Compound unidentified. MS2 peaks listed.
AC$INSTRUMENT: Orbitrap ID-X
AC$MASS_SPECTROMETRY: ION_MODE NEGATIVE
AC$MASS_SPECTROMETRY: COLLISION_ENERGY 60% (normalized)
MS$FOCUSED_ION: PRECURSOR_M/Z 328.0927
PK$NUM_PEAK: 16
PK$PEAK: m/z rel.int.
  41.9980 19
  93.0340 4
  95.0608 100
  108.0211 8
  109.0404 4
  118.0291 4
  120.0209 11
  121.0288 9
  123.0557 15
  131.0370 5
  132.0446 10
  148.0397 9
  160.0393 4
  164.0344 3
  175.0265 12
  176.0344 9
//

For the [M-H]- case the neutral comes to 328.0927 + 1.0073 = 329.1000 Da.
Accurate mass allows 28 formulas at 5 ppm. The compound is C16H15N3O5 (-3.6 ppm, 11 rings plus double bonds).
Major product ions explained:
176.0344 C9H6NO3-, loss of C7H8N2O2
175.0265 C9H5NO3-, loss of C7H9N2O2
148.0397 C8H6NO2-, loss of C8H8N2O3
132.0446 C8H6NO-, loss of C8H8N2O4
131.0370 C8H5NO-, loss of C8H9N2O4
123.0557 C6H7N2O-, loss of C10H7NO4
121.0288 C7H5O2-, loss of C9H9N3O3
95.0608 C5H7N2-, loss of C11H7NO5
41.9980 CNO-, loss of C15H14N2O4; cyanate
Substructure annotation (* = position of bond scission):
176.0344 *CNC(=O)c1ccc2c(c1)OCO2
123.0557 *NN=C(C)c1ccco1
121.0288 *c1ccc2c(c1)OCO2
Note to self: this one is CC(=NNC(=O)CNC(=O)c1ccc2c(c1)OCO2)c1ccco1, C16H15N3O5.
